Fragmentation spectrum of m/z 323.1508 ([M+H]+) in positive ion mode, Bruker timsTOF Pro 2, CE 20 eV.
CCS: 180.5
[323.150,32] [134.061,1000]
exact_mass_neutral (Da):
322.1430
Determine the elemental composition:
C18H18N4O2
Structure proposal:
CNc1ccccc1C(=O)N1CCC(Oc2ccc(C#N)cn2)C1
